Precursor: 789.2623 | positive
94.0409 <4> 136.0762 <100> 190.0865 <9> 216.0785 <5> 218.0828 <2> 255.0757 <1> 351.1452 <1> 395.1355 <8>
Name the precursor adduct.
[2M+H]+
Candidate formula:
C20H18N4O5
Precursor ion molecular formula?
C40H37N8O10+
Major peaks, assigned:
395.1355 C20H19N4O5+, 216.0785 C11H10N3O2+, 190.0865 C11H12NO2+, 136.0762 C8H10NO+
Predicted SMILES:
C1C(=O)N(c2ccc(OC)cc2)CC1C(=O)Nc1ccc(-c2noc(=O)[nH]2)cc1
Instrument:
Bruker timsTOF Pro 2
Which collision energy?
60 eV
Collision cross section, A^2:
279.0
